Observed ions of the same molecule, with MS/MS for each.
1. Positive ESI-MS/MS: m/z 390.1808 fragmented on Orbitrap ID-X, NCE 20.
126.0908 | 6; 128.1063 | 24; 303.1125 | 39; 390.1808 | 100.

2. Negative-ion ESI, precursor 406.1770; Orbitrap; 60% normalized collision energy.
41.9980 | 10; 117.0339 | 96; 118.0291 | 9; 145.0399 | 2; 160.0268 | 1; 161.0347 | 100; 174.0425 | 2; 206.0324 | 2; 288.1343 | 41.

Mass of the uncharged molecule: 407.1841 from 390.1808 as [M+H-H2O]+; 407.1843 from 406.1770 as [M-H]-.
{"formula": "C23H25N3O4", "fragments": "from the [M+H-H2O]+ precursor, 303.1125 C19H15N2O2+, 128.1063 C7H14NO+, 126.0908 C7H12NO+", "smiles": "O=C(Nc1ccccc1C(=O)NCCCN1CCOCC1)c1cc2ccccc2o1"}
